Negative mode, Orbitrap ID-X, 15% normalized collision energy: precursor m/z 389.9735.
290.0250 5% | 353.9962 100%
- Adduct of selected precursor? [M+Cl]-
- Neutral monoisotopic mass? 355.0048
- Candidate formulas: C13H16Cl2FNOS2 (+1.9 ppm), C12H15Cl2NO5S (-2.0 ppm), C12H10F4NO3PS (-4.0 ppm); 61 CHNOPSFCl formulas within 5 ppm
- Elemental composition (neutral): C12H15Cl2NO5S
- Classification: Benzenesulfonyl compounds
- Assigned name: thiamphenicol
- Resolved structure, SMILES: CS(=O)(=O)c1ccc(C(O)C(CO)NC(=O)C(Cl)Cl)cc1
